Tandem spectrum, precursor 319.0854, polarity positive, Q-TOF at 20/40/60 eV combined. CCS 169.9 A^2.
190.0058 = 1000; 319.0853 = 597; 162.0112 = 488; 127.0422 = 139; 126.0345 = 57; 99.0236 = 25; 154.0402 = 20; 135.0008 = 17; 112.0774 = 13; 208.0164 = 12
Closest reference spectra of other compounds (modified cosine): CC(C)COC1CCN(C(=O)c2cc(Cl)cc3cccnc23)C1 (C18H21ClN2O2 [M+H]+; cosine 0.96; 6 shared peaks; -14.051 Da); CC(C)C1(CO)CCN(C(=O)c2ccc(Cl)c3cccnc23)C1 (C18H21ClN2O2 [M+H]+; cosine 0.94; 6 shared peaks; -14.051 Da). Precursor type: [M+H]+. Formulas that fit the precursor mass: C14H14N4O3S (-1.7 ppm), C16H15ClN2O3 (+3.2 ppm), C12H21Cl2FO4 (-6.2 ppm); 74 CHNOPSFCl formulas within 10 ppm. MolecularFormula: C16H15ClN2O3. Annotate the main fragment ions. 190.0058 C10H5ClNO+, 162.0112 C9H5ClN+, 127.0422 C9H5N+, 126.0345 C9H4N+. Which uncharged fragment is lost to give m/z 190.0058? C6H11NO2. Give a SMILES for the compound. O=C(O)C1CCN(C(=O)c2cc(Cl)cc3cccnc23)CC1. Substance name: 1-(6-chloroquinoline-8-carbonyl)piperidine-4-carboxylic acid.
